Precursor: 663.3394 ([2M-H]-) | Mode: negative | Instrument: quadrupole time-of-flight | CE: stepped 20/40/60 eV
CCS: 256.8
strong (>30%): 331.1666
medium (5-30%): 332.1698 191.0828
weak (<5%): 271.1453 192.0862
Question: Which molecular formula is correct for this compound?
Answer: C18H24N2O4
Question: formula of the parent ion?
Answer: C36H47N4O8-
Question: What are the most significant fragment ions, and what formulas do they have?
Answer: 331.1666 C18H23N2O4-; 191.0828 C10H11N2O2-
Question: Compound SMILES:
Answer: CC(=O)Nc1cccc(C(=O)NC2(CC(=O)O)CCCCC2)c1C
